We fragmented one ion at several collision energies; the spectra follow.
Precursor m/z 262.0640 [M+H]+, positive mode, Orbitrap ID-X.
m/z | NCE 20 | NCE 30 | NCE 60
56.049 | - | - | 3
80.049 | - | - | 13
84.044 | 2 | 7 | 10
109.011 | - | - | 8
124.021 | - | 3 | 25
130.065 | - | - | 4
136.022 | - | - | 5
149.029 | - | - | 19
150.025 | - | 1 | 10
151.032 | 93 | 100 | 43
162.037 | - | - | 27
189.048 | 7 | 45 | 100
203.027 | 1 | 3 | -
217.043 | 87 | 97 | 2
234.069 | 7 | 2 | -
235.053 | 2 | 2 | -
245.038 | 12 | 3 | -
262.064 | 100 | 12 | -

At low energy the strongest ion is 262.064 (C12H12N3O2S+), but at high energy 189.048 (C10H9N2S+) outgrows it.
- Top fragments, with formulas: 245.038 C12H9N2O2S+; 217.043 C11H9N2OS+; 189.048 C10H9N2S+; 162.037 C9H8NS+; 151.032 C7H7N2S+; 150.025 C7H6N2S+; 84.044 C4H6NO+
- Chemical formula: C12H11N3O2S
- Structure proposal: O=C1CCC(Nc2nc3ccccc3s2)C(=O)N1
